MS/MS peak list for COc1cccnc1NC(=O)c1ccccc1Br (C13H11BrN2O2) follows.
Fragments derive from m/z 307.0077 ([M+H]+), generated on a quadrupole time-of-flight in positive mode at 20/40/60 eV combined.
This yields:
strong (>30%): 307.008 [C13H12BrN2O2+] 182.945 [C7H4BrO+] 154.950 [C6H4Br+]
medium (5-30%): 288.997 [C13H10BrN2O+] 78.035 [C5H4N+]
weak (<5%): 76.032 [C6H4+] 75.024 [C6H3+]
CCS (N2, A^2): 154.0
